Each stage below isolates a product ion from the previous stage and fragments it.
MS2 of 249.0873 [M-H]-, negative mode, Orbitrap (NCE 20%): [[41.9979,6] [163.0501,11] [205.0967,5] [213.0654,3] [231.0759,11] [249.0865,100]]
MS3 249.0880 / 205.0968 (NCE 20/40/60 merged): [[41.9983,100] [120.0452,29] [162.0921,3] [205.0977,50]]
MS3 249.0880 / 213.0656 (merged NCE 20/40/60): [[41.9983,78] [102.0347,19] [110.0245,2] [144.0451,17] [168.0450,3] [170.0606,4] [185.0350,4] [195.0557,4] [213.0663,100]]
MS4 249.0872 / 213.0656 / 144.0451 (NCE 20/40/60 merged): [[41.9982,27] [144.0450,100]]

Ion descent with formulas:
C12H13N2O4-, minus CO2 gives C11H13N2O2-
C12H13N2O4-, minus H4O2 gives C12H9N2O2-, minus C3H3NO gives C9H6NO-
Question: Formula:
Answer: C12H14N2O4
Question: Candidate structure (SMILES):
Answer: C(CCC(=O)O)NC(=O)c1cccc(C(N)=O)c1
